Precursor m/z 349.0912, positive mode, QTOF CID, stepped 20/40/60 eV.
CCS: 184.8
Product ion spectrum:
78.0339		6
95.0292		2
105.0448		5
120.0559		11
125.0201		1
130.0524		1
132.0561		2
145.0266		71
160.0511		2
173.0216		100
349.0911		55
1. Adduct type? [M+H]+
2. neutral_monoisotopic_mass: 348.0834
3. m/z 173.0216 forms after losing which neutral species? C8H8N4O
4. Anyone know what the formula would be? C16H11F3N4O2
5. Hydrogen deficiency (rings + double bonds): 12
6. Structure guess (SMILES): O=C(NCc1nc(-c2ccccn2)no1)c1ccc(C(F)(F)F)cc1
